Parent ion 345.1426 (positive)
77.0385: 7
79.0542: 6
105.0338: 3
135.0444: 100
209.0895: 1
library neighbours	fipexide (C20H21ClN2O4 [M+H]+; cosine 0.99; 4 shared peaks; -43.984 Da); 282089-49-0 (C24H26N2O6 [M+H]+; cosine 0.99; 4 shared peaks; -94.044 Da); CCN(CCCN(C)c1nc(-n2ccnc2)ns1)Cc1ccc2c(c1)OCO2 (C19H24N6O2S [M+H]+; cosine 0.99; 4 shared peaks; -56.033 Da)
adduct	[M+H]+
neutral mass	344.1348
candidate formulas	C17H23F2O3P (+0.1 ppm), C16H19F3N2O3 (+1.6 ppm), C22H20N2S (+1.8 ppm), C14H19ClF2N6 (+7.4 ppm); 69 CHNOPSFCl formulas within 10 ppm
formula	C16H19F3N2O3
precursor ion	C16H20F3N2O3+
diagnostic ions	77.0385 = phenyl
smiles	C1(=O)C(N(CC)Cc2cccc3c2OCO3)CCN1CC(F)(F)F
instrument	Bruker timsTOF Pro 2
collision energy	40 eV
ccs	172.2
